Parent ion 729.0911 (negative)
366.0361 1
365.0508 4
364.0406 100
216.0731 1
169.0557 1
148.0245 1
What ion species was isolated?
[2M-H]-
Empirical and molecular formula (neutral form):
C13H14F3N3O2S2
Total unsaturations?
7
Putative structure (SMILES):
S(=O)(=O)(NCC1CCc2nc(C(F)(F)F)cn2C1)c1cccs1
Annotated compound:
N-{[2-(trifluoromethyl)-5H,6H,7H,8H-imidazo[1,2-a]pyridin-6-yl]methyl}thiophene-2-sulfonamide
Instrument:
Bruker timsTOF Pro 2
Collision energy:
40 eV
CCS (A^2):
250.7
